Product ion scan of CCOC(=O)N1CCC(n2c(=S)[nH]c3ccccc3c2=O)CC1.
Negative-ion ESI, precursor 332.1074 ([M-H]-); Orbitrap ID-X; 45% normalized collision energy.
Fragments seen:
57.9751;30,
177.0118;100,
260.0852;5 <C13H14N3OS->,
332.1064;7 <C16H18N3O3S->
